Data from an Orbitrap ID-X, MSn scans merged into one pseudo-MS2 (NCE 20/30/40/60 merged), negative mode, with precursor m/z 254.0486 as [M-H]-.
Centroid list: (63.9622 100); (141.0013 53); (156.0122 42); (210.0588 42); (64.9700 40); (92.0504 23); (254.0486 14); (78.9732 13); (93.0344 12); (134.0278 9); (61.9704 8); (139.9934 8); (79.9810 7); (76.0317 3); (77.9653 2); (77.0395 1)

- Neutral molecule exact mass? 255.0565
- Top-ranked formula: C11H13NO4S
- Give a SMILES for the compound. O=C(O)c1ccc(S(=O)(=O)N2CCCC2)cc1
